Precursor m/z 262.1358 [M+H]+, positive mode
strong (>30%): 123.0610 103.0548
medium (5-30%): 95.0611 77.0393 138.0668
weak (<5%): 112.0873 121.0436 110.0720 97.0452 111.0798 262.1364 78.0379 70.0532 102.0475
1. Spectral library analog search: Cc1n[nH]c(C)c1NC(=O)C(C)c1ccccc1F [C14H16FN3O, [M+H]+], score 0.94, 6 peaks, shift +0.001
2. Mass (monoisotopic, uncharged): 261.1277
3. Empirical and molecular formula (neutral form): C14H16FN3O
4. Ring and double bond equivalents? 8
5. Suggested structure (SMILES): Cc1n[nH]c(C)c1NC(=O)C(C)c1cccc(F)c1
6. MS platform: Bruker timsTOF Pro 2
7. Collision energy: 40 eV
8. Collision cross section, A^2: 166.3
